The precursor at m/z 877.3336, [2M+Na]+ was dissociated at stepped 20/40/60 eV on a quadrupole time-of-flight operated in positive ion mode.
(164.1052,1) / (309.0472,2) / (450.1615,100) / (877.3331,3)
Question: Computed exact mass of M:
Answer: 427.1719
Question: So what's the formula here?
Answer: C20H24F3N3O4
Question: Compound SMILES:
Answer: c1ccc(OC(F)(F)F)cc1N1CCC(NC(=O)N2CCC(OCC3CC3)C2)C1=O
